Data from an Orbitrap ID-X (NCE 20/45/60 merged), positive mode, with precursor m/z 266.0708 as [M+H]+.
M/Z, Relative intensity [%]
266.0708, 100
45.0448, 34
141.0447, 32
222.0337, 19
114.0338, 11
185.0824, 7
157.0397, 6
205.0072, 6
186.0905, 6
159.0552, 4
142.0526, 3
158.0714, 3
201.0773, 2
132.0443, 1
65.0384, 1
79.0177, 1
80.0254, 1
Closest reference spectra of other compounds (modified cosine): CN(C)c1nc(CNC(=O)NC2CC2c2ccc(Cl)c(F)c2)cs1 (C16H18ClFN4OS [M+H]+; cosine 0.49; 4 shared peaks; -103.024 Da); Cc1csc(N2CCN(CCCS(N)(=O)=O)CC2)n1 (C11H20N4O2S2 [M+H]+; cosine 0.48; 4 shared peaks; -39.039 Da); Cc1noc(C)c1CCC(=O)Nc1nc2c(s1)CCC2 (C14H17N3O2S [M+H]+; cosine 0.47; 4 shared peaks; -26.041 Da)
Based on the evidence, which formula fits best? C10H11N5O2S
Write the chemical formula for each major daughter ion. 186.0905 C10H10N4+, 185.0824 C10H9N4+
What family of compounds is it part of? Benzenesulfonamides
Please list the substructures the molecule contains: aniline nitrogen, sulfonamide, benzene ring, pyrimidine
Identify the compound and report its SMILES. Nc1cc(Nc2ccc(S(N)(=O)=O)cc2)ncn1
Name: 4-[(6-AMINO-4-PYRIMIDINYL)AMINO]BENZENESULFONAMIDE
